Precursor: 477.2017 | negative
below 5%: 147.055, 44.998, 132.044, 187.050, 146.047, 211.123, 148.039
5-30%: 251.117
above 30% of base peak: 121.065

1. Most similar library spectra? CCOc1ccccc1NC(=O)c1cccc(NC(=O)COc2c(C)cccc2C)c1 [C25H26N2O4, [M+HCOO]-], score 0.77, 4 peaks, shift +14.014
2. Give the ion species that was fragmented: [M+HCOO]-
3. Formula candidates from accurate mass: C20H37N2O2PS2 (+0.2 ppm), C19H30F6N2S (+0.2 ppm), C23H32ClF3O2 (-1.8 ppm), C26H28N2O4 (-3.3 ppm), C21H34ClFN2O2S (+5.0 ppm); 71 CHNOPSFCl formulas within 5 ppm
4. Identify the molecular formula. C26H28N2O4
5. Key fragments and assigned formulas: 251.117 C16H15N2O-; 147.055 C8H7N2O-; 121.065 C8H9O-
6. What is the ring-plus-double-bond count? 14
7. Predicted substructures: amide, benzene ring
8. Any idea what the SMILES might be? Cc1cccc(C)c1OCC(=O)Nc1cccc(NC(=O)COc2c(C)cccc2C)c1
9. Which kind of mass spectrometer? Orbitrap ID-X
10. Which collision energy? NCE 60
